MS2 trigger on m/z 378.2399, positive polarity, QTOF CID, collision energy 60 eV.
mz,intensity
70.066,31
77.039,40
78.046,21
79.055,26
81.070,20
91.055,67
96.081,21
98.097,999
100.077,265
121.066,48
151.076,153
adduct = [M+H]+
formula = C20H31N3O4
groups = methoxy; tertiary amine; urea; benzene ring; piperidine; morpholine
smiles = COc1cc(CNC(=O)N2CCC(CN3CCOCC3)CC2)cc(OC)c1
